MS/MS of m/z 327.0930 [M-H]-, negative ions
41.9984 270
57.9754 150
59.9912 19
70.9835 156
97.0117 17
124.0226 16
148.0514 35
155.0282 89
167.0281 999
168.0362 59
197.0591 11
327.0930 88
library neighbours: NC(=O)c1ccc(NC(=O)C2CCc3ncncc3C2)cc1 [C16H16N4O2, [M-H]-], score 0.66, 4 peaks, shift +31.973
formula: C16H16N4O2S
precursor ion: C16H15N4O2S-
fragments: 168.0362 C7H8N2OS-; 167.0281 C7H7N2OS-; 155.0282 C6H7N2OS-; 41.9984 CNO-
diagnostic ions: 41.9984 = cyanate
rdbe: 11
smiles: Cc1ccc(-c2noc(CSc3nc(=O)c(C)c(C)[nH]3)n2)cc1
instrument: Orbitrap ID-X, MSn scans merged into one pseudo-MS2
collision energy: stepped or merged NCE 20/30/40/60
